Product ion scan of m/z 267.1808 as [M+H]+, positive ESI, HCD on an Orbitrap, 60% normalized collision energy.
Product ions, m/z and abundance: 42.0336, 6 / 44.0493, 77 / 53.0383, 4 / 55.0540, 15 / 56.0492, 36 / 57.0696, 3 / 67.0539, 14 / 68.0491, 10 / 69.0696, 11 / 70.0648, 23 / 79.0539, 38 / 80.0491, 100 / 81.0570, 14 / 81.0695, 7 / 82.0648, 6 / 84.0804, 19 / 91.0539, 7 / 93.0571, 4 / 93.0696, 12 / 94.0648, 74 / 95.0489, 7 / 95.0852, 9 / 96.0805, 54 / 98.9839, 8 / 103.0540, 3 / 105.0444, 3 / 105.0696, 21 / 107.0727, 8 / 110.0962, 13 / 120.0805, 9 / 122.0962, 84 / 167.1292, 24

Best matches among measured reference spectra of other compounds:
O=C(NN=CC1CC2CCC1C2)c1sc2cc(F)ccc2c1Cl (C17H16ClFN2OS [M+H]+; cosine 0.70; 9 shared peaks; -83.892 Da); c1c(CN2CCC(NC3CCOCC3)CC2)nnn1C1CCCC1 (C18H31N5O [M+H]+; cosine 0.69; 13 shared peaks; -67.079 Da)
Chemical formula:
C13H22N4O2
Deduced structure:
CC(C)(C)OC(=O)N1CCCCC(c2cn[nH]n2)C1
